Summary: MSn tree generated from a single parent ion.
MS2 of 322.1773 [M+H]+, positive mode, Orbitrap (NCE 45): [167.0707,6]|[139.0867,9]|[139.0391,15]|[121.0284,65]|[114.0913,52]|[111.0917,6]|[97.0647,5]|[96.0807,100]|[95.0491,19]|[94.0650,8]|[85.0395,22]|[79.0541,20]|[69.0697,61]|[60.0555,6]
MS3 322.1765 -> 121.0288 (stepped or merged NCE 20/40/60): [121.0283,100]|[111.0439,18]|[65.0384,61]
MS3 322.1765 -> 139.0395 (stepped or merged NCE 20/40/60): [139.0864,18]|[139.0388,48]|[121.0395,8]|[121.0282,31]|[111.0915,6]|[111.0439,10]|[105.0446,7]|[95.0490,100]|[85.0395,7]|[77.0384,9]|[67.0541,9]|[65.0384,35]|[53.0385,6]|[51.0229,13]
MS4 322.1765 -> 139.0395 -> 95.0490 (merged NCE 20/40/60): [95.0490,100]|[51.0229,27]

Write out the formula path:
C16H24N3O4+ -(C9H19N3O2)-> C7H5O2+
C16H24N3O4+ -(C9H17N3O)-> C7H7O3+ -(CO2)-> C6H7O+
{"formula": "C16H23N3O4", "class": "Benzenoids > Benzene and substituted derivatives > Benzoic acids and derivatives", "smiles": "CCOC(=O)c1ccc(OC(=O)CCCCCN=C(N)N)cc1", "name": "gabexate"}
